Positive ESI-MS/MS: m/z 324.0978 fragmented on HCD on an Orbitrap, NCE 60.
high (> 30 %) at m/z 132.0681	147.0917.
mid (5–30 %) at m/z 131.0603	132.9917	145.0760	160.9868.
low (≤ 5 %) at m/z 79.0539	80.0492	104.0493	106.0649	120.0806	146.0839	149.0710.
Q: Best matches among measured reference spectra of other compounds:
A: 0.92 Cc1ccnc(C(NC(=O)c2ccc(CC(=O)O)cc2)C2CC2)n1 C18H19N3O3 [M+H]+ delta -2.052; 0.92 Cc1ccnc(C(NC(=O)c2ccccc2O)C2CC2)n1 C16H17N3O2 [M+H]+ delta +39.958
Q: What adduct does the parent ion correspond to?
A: [M+H]+
Q: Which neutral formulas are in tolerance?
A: C15H15F2N3OS (+0.4 ppm), C9H15ClFN7O3 (-1.1 ppm), C14H17ClF3NO2 (+1.6 ppm), C17H19ClFNS (-1.7 ppm), C12H14ClN7O2 (+2.4 ppm); 30 CHNOPSFCl formulas within 5 ppm
Q: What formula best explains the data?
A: C15H15F2N3OS
Q: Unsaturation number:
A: 9
Q: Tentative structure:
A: Cc1ccnc(C(NC(=O)c2ccsc2C(F)F)C2CC2)n1
